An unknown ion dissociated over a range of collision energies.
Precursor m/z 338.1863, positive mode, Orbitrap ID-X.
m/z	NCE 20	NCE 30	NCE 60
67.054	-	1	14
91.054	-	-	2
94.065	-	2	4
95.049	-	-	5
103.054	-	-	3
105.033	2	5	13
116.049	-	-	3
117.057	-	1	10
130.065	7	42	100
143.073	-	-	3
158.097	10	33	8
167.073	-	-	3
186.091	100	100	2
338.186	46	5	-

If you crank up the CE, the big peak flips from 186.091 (C12H12NO+) to 130.065 (C9H8N+).
1. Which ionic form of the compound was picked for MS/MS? [M+H]+
2. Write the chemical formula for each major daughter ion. 186.091 C12H12NO+; 158.097 C11H12N+; 130.065 C9H8N+; 117.057 C8H7N+; 105.033 C7H5O+; 67.054 C5H7+
3. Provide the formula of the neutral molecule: C20H23N3O2
4. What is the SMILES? CN(CCCc1cc(-c2ccccc2)no1)C(=O)C1(C#N)CCCC1
